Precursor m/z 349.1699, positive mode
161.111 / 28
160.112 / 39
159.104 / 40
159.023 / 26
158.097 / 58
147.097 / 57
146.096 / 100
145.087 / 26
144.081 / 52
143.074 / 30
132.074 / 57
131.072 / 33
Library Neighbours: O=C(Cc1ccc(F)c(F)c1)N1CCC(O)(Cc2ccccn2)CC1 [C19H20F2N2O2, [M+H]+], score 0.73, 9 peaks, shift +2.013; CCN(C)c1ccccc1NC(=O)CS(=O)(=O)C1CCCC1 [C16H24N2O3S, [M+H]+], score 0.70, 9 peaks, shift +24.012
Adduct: [M+H]+
Formula: C17H24N4O2S
Smiles: Cc1cnn(C)c1S(=O)(=O)N1CCCC1c1cccc(N(C)C)c1
Instrument: Bruker timsTOF Pro 2
Collision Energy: 60 eV
Ccs: 173.2
